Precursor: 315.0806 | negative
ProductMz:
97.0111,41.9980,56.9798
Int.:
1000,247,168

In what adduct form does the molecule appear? [M-H]-. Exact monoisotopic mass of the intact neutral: 316.0882. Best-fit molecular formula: C16H16N2O3S. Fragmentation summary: 97.0111 C5H5S-, 41.9980 CNO-. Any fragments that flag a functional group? 41.9980 = cyanate. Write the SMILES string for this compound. Cc1csc(C(=O)NCc2ccc(-c3c(C)noc3C)o2)c1. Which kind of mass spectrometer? Orbitrap ID-X. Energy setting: NCE 60.
